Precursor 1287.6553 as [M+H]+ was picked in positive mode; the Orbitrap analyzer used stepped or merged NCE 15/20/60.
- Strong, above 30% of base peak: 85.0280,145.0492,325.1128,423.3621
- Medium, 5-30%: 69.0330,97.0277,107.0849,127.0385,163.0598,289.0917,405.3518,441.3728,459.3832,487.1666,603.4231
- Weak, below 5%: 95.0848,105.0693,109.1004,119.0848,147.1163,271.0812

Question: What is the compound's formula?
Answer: C60H102O29
Question: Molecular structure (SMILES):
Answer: CC(CCC(OC1OC(COC2OC(CO)C(O)C(O)C2O)C(O)C(O)C1OC1OC(CO)C(O)C(O)C1O)C(C)(C)O)C1CCC2(C)C3CC=C4C(CCC(OC5OC(CO)C(OC6OC(CO)C(O)C(O)C6O)C(O)C5O)C4(C)C)C3(C)C(O)CC12C
Question: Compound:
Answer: Isomogroside V
